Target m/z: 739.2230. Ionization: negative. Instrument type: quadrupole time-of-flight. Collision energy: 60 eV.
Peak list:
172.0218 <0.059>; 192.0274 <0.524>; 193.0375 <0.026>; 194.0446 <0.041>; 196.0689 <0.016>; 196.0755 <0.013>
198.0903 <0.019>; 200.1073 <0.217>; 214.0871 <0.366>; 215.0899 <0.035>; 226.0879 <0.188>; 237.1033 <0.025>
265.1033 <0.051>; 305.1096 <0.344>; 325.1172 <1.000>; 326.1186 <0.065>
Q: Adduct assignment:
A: [2M-H]-
Q: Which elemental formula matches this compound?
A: C17H17F3N2O4
Q: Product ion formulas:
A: 325.1172 C16H16F3N2O2-, 226.0879 C14H12NO2-, 214.0871 C13H12NO2-, 172.0218 C7H4F2NO2-
Q: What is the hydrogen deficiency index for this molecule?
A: 9
Q: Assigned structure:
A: O=C(O)C1c2ccccc2CCN1C(=O)C1CC(=O)N(CC(F)(F)F)C1
